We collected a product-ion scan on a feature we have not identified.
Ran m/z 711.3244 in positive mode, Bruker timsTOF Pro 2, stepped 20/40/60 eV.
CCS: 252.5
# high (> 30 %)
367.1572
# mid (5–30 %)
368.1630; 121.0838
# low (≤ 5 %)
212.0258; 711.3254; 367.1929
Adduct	[2M+Na]+
Formula	C18H24N4OS
Name	2-{[(4-aminoquinazolin-2-yl)methyl]sulfanyl}-1-(azepan-1-yl)propan-1-one
Smiles	CC(SCc1nc(N)c2ccccc2n1)C(=O)N1CCCCCC1
